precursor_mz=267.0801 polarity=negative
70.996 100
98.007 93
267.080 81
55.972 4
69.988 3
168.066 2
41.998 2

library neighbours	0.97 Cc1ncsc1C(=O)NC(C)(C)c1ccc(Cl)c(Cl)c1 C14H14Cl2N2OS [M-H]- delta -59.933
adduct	[M-H]-
formula	C12H16N2O3S
fragments	98.007 C4H4NS-
smiles	Cc1ncsc1C(=O)NC1(C(=O)O)CCCCC1
instrument	Orbitrap ID-X, MSn scans merged into one pseudo-MS2
collision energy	merged NCE 20/30/40/60
